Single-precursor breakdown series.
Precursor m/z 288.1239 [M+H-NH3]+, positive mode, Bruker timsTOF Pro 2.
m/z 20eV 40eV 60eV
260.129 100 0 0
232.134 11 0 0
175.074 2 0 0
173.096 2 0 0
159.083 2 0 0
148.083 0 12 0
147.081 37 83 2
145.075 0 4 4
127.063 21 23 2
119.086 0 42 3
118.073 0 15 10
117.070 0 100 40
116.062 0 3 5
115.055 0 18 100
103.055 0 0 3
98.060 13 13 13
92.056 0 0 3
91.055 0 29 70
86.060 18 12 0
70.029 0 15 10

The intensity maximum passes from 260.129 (C15H18NO3+) at low energy to 115.055 (C9H7+) at high energy.
1. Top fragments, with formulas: 260.129 C15H18NO3+, 232.134 C14H18NO2+, 147.081 C10H11O+, 127.063 C6H9NO2+, 119.086 C9H11+, 117.070 C9H9+, 115.055 C9H7+, 98.060 C5H8NO+
2. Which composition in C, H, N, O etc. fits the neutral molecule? C16H20N2O4
3. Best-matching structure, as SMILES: NC(=O)C1COCCN1C(=O)COc1ccc2c(c1)CCC2
